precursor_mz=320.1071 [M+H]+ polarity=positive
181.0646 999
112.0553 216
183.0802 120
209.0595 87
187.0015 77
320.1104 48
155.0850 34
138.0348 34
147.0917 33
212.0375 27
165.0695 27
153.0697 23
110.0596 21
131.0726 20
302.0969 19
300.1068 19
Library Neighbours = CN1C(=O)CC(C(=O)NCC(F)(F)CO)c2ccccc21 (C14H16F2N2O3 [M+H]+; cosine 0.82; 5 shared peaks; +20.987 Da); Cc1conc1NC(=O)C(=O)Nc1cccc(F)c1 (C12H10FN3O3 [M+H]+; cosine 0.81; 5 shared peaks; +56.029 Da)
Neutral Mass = 319.1009
Formula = C20H14FNO2
Smiles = O=C(Cc1coc2ccc3ccccc3c12)Nc1ccccc1F
Instrument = Orbitrap ID-X
Collision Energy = NCE 30%
